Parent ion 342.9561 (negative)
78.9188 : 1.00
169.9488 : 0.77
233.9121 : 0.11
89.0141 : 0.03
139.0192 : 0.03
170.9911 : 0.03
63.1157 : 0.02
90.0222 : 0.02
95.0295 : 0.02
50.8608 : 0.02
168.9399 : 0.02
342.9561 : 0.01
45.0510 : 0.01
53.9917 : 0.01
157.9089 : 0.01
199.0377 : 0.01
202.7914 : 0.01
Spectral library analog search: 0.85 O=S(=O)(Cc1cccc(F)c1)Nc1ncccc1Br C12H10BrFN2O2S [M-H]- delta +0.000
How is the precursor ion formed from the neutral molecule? [M-H]-
Exact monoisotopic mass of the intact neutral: 343.9630
Identify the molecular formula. C12H10BrFN2O2S
Which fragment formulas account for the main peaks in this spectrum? 233.9121 C5H3BrN2O2S-; 169.9488 C5H3BrN2-; 78.9188 Br-
Any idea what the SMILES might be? O=S(=O)(Cc1cccc(F)c1)Nc1ccc(Br)cn1
Instrument: Bruker timsTOF Pro 2
Collision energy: 40 eV
CCS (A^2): 164.2
